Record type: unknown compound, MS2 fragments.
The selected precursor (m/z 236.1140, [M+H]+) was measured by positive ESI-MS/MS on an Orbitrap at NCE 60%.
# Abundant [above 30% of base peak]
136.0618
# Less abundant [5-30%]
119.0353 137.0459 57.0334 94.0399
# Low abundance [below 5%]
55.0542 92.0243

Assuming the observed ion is [M+H]+, M is 236.1140 - 1.0073 = 235.1067 Da.
Formula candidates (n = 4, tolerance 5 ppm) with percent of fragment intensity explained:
C10H13N5O2 -0.9 ppm, 100%
C10H21NOS2 +1.1 ppm, 13%
C5H13F4N5O +4.7 ppm, 0%
C9H17NO6 +4.8 ppm, 7%
Discriminating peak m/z 136.0618: C10H13N5O2 explains as C5H6N5+; C10H21NOS2 has no candidate.
C10H13N5O2 was retained as the molecular formula: -0.9 ppm, RDBE 7, best fragment agreement.
Major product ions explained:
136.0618 C5H6N5+, loss of C5H8O2; protonated adenine
119.0353 C5H3N4+, loss of C5H11NO2
57.0334 C3H5O+, loss of C7H9N5O
Annotation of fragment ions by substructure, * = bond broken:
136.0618 *n1cnc2c(N)ncnc21
119.0353 *c1ncnc2c1ncn2*
57.0334 *C(C)C(*)O
Thus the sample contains 2',5'-Dideoxyadenosine (C10H13N5O2), drawn as CC1OC(n2cnc3c(N)ncnc32)CC1O.
